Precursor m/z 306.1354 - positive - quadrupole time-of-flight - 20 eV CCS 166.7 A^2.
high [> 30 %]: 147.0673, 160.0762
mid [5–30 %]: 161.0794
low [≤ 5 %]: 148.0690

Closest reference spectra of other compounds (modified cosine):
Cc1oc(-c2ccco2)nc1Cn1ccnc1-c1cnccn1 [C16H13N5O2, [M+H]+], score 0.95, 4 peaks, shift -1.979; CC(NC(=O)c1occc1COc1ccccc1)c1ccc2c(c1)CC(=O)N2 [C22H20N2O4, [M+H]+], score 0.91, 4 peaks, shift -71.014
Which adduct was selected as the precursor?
[M+H]+
neutral_monoisotopic_mass:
305.1277
Molecular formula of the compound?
C17H15N5O
Peak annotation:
160.0762 C10H10NO+, 147.0673 C7H7N4+
Precursor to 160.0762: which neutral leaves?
C7H6N4
Predicted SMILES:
O=C1CC(Nc2ccc3nccnc3n2)CN1c1ccccc1
